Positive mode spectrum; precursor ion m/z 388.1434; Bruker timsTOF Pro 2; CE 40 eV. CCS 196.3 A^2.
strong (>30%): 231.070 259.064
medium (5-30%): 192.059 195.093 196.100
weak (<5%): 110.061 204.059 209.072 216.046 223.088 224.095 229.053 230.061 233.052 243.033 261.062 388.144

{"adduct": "[M+H]+", "neutral_mass": "387.1350", "candidate_formulas": "C16H23F2N5S2 (-0.4 ppm), C20H22ClN3O3 (+3.0 ppm), C18H24ClF2N3S (+3.5 ppm), C16H26N3O4PS (-5.3 ppm), C11H21F3N7O3P (-8.9 ppm); 113 CHNOPSFCl formulas within 10 ppm", "formula": "C20H22ClN3O3", "smiles": "Cc1ccc(-n2ncc(C(=O)N3CCC(C(=O)O)CC3)c2C2CC2)cc1Cl"}
